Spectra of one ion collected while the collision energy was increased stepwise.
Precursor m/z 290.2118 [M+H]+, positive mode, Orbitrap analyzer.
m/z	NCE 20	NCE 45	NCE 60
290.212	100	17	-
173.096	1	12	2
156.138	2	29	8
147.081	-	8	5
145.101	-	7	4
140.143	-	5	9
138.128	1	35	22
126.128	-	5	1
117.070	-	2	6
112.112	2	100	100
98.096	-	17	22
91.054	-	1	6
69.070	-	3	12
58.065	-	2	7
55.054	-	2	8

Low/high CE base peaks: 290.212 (C18H28NO2+) / 112.112 (C7H14N+).
fragments	173.096 C12H13O+, 156.138 C9H18NO+, 138.128 C9H16N+, 112.112 C7H14N+, 98.096 C6H12N+, 69.070 C5H9+
formula	C18H27NO2
smiles	c1c(OCC(O)CN2CCCC(C)C2)ccc2c1CCC2
